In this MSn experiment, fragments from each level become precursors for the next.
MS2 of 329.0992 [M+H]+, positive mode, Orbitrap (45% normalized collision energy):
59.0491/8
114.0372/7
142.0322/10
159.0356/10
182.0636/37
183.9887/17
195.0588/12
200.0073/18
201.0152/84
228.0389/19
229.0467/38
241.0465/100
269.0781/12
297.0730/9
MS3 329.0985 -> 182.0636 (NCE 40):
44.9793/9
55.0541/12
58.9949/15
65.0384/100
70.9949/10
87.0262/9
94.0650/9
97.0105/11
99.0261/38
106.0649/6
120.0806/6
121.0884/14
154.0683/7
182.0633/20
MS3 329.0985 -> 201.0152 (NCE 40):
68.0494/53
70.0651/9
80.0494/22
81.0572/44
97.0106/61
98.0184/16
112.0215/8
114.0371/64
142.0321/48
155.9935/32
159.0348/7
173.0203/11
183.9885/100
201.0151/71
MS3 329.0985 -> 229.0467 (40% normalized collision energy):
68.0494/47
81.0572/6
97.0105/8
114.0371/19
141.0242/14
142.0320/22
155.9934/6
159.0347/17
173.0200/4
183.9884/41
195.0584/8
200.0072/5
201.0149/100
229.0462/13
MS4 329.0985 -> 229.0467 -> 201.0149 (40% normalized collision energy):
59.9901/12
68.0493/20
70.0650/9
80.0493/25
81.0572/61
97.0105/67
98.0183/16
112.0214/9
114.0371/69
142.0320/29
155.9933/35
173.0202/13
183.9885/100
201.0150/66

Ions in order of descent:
C14H21N2O3S2+ -(C7H12O2)-> C7H9N2OS2+
C14H21N2O3S2+ -(C5H8O2)-> C9H13N2OS2+ -(C2H4)-> C7H9N2OS2+
{"formula": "C14H20N2O3S2", "smiles": "CCC(Sc1nc2c(c(=O)n1CC)SC(C)C2)C(=O)OC"}
